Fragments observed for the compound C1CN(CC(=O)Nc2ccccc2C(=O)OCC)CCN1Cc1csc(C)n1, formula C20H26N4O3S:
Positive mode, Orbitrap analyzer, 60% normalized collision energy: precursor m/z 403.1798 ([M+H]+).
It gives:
> 30 %: 98.083
5–30 %: 112.021	70.995	97.076	83.060
≤ 5 %: 126.037	210.106	70.065
